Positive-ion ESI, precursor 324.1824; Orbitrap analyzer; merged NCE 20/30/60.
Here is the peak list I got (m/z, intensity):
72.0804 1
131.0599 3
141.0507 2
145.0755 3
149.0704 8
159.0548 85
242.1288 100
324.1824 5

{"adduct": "[M+H]+", "fragments": "242.1288 C14H16N3O+, 159.0548 C9H7N2O+, 149.0704 C8H9N2O+, 145.0755 C9H9N2+, 131.0599 C8H7N2+", "formula": "C18H21N5O", "rdbe": "11", "groups": "amide; benzene ring; pyrrolidine; imidazole", "smiles": "Cc1nccn1CC1CCCN1C(=O)c1ccc2c(c1)ncn2C"}
